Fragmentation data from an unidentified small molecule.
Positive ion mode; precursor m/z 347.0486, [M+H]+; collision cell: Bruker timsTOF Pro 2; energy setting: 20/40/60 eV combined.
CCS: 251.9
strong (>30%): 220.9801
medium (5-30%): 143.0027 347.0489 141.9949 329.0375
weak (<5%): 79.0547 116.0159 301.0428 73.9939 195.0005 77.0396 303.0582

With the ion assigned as [M+H]+, the free molecule has mass 347.0486 - 1.0073 = 346.0413.
Mass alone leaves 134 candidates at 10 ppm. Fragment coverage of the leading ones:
C10H12FN6O3PS 0.0 ppm, 97%
C11H12ClFN6O2S -0.5 ppm, 97%
C9H14ClF2N4O4P +1.1 ppm, 96%
C11H14N4O5S2 +2.2 ppm, 96%
C8H10ClF3N6O4 +2.6 ppm, 96%
Equal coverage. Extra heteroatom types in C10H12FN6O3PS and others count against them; C11H14N4O5S2 stands (+2.2 ppm, RDBE 7).
Peak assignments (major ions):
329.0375 C11H13N4O4S2+, loss of water (H2O)
301.0428 C10H13N4O3S2+, loss of formic acid (or H2O + CO) (CH2O2)
220.9801 C4H5N4O3S2+, loss of C7H10O2
143.0027 C3H3N4OS+, loss of C8H12O4S
79.0547 C6H7+, loss of C5H8N4O5S2
Bond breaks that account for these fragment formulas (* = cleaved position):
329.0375 *C(=O)C1(C(=O)Nc2nnc(NS(C)(=O)=O)s2)CC=CCC1
301.0428 *C1(C(=O)Nc2nnc(NS(C)(=O)=O)s2)CC=CCC1
220.9801 *C(=O)Nc1nnc(NS(C)(=O)=O)s1
143.0027 *Nc1nnc(NC(*)=O)s1
The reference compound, CS(=O)(=O)Nc1nnc(NC(=O)C2(C(=O)O)CC=CCC2)s1, has the formula C11H14N4O5S2.
